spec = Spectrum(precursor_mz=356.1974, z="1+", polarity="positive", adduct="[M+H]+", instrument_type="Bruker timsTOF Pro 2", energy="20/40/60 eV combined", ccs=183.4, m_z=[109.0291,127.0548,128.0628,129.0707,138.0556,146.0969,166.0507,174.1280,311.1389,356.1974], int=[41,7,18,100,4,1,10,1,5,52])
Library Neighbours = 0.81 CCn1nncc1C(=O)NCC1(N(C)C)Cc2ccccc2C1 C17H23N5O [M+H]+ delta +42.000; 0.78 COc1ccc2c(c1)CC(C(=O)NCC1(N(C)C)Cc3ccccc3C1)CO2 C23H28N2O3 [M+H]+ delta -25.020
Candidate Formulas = C20H25N3O3 (+1.5 ppm), C18H27F2N3S (+2.1 ppm), C18H30NO4P (-3.2 ppm), C16H21N9O (+9.1 ppm); 45 CHNOPSFCl formulas within 10 ppm
Formula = C20H25N3O3
Neutral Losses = C2H7N (dimethylamine or ethylamine) to 311.1389
Smiles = Cc1occc1C(=O)NCC(=O)NCC1(N(C)C)Cc2ccccc2C1
